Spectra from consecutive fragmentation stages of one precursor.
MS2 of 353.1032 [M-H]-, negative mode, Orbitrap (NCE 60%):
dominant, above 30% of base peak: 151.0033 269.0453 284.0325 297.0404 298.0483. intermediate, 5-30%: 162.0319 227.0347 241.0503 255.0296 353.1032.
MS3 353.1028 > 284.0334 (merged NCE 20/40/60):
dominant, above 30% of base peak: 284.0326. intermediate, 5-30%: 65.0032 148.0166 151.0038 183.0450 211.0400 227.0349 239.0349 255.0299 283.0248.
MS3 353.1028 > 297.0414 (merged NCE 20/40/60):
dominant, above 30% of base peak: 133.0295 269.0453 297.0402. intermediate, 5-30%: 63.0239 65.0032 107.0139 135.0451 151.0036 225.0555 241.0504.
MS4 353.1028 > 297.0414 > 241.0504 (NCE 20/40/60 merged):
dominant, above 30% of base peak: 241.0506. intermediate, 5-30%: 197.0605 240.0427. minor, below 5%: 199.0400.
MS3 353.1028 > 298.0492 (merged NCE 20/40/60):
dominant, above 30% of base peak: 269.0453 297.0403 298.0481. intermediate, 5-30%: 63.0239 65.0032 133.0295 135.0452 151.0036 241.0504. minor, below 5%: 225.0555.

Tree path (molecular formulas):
C20H17O6- -(C5H9)-> C15H8O6-
C20H17O6- -(C4H8)-> C16H9O6- -(C2O2)-> C14H9O4-
C20H17O6- -(C4H7)-> C16H10O6-
- Empirical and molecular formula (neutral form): C20H18O6
- Origin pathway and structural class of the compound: Shikimates and Phenylpropanoids / Isoflavonoids / Isoflavones
- Structure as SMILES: Oc1c(O)cc(-c2coc3cc(O)cc(O)c3c2=O)cc1CC=C(C)C
- Putative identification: Glycyrrhisoflavone
- Has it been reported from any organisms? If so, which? Glycyrrhiza uralensis, Glycyrrhiza inflata
